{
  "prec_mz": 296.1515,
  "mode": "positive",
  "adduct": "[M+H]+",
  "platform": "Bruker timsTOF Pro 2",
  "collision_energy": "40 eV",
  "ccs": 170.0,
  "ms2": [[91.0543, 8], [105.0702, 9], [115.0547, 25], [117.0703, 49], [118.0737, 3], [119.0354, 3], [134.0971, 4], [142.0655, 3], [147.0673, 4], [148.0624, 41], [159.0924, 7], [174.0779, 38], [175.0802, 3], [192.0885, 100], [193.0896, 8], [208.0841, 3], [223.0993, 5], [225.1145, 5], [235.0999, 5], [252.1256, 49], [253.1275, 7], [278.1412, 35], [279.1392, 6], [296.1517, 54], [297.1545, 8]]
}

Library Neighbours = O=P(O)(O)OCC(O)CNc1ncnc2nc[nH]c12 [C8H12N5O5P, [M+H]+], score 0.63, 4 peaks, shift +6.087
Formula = C16H17N5O
Fragments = 252.1256 C14H14N5+, 192.0885 C8H10N5O+, 117.0703 C9H9+
Smiles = OCCn1ncc2c(N3CCc4ccccc4C3)ncnc21
Name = 2-[4-(1,2,3,4-tetrahydroisoquinolin-2-yl)-1H-pyrazolo[3,4-d]pyrimidin-1-yl]ethan-1-ol
